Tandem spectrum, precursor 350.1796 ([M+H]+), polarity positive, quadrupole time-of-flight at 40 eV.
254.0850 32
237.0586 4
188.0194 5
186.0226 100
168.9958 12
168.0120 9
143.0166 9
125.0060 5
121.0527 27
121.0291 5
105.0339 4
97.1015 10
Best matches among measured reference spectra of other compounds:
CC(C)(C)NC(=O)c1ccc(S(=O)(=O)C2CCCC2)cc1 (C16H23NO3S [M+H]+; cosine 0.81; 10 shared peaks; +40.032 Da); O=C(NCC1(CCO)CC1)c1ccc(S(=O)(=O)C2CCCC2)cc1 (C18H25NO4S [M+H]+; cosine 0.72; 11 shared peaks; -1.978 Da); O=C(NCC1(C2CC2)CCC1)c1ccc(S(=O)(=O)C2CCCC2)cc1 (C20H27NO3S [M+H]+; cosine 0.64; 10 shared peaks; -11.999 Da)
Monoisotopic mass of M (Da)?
349.1712
What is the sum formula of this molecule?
C19H27NO3S
Annotated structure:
CC1(NC(=O)c2ccc(S(=O)(=O)C3CCCC3)cc2)CCCCC1
